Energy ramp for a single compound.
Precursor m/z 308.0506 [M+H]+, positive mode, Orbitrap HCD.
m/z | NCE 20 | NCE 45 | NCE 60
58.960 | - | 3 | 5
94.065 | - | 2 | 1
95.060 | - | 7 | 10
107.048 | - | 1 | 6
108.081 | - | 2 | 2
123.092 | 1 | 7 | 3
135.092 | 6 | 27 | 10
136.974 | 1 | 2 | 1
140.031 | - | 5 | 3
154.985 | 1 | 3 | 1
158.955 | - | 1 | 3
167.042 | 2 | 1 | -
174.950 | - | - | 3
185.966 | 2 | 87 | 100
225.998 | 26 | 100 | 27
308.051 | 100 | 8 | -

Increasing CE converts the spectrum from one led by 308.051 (C12H15BrN5+) to one led by 185.966 (C5H5BrN3+).
What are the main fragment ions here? 225.998 C8H9BrN3+, 185.966 C5H5BrN3+, 135.092 C8H11N2+. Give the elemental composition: C12H14BrN5. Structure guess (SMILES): Cc1cnn(CC2CN(c3ncc(Br)cn3)C2)c1. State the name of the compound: 5-bromo-2-{3-[(4-methyl-1H-pyrazol-1-yl)methyl]azetidin-1-yl}pyrimidine.
